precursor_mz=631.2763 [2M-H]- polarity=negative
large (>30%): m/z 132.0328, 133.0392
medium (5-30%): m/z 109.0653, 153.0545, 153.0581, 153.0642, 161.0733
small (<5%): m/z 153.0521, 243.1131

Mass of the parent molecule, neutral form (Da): 316.1423
Which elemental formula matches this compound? C17H20N2O4
Molecular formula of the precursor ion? C34H39N4O8-
Structural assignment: CCOc1ccc(C#N)cc1NC(=O)CC1(C(=O)O)CCCC1
So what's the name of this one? 1-{[(5-cyano-2-ethoxyphenyl)carbamoyl]methyl}cyclopentane-1-carboxylic acid
Instrument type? Bruker timsTOF Pro 2
Which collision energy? 60 eV
Collision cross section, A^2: 246.3
